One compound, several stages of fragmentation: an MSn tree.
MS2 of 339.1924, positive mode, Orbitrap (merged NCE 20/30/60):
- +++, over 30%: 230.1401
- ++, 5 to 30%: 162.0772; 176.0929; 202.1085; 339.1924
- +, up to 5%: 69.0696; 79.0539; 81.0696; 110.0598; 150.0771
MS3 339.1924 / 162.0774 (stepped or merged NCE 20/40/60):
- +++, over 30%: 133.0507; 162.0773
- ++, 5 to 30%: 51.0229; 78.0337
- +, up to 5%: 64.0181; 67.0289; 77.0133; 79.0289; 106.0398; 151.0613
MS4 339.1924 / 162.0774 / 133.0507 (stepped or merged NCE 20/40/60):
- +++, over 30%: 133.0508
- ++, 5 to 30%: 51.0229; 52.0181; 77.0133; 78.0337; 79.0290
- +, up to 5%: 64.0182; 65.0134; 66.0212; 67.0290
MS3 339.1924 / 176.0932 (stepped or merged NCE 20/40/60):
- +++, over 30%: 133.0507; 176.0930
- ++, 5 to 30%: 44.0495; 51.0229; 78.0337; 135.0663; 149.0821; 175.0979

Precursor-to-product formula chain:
C18H23N6O+, minus C11H15NO gives C7H8N5+, minus CH3N gives C6H5N4+
C18H23N6O+, minus C10H13NO gives C8H10N5+
Q: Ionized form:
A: [M+H]+
Q: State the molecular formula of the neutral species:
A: C18H22N6O
Q: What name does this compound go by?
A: 3-methyl-2-[(1-{1-methyl-1H-pyrazolo[3,4-d]pyrimidin-4-yl}piperidin-4-yl)methoxy]pyridine
Q: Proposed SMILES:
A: Cc1cccnc1OCC1CCN(c2ncnc3c2cnn3C)CC1
